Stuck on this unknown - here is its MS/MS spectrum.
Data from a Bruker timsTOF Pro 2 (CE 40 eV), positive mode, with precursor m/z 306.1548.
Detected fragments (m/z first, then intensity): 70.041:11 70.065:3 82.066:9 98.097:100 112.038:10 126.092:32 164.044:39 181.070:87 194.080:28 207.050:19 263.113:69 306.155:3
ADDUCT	[M+H]+
FRAGMENTS	263.113 C10H14F3N4O+; 207.050 C6H6F3N4O+; 194.080 C8H11F3NO+; 181.070 C5H8F3N4+; 164.044 C5H5F3N3+; 126.092 C7H12NO+; 98.097 C6H12N+; 70.041 C2H4N3+
FORMULA	C12H18F3N5O
RDBE	5
GROUPS	amide, secondary amine, piperidine, trifluoromethyl
SMILES	CC1NCCCC1C(=O)NCC(n1cncn1)C(F)(F)F
